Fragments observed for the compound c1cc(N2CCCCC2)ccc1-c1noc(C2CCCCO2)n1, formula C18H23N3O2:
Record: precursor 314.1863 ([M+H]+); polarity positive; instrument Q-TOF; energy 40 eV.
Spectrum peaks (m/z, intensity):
     Mass Abund (%)
  314.187        85
  258.124       100
  246.124         9
  203.120         9
  202.134         9
  187.123        91
  131.061        66
   85.065         8
